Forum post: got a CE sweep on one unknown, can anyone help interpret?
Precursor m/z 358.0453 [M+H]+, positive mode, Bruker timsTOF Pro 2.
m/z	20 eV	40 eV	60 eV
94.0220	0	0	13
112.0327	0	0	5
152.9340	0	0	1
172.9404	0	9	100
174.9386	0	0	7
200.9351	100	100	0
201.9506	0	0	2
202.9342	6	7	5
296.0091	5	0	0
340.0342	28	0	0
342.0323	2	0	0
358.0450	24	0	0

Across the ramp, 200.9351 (C7H3BrFO+) is the base peak at the low end and 172.9404 (C6H3BrF+) at the high end.
Major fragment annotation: 340.0342 C15H16BrFNO2+; 200.9351 C7H3BrFO+; 172.9404 C6H3BrF+; 94.0220 C6H3F+. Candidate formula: C15H17BrFNO3. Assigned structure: C1CCC(CCC(=O)O)CN1C(=O)c1cc(F)ccc1Br.
